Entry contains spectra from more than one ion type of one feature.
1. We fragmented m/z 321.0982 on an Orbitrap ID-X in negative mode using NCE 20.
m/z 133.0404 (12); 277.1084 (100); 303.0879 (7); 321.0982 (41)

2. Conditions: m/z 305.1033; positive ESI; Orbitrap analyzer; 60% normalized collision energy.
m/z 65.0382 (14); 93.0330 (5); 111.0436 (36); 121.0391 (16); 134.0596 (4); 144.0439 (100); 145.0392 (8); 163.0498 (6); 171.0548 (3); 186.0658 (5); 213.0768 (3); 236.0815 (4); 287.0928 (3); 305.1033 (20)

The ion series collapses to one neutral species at 322.1055 from 321.0982 as [M-H]-; 322.1066 from 305.1033 as [M+H-H2O]+.
FORMULA	C17H14N4O3
FRAGMENTS	from the [M-H]- precursor, 303.0879 C17H11N4O2-, 277.1084 C16H13N4O-
SMILES	C(=O)(O)c1ccccc1Nc1ccnc(Nc2cccc(O)c2)n1
NAME	4-anilinopyrimidine 8c
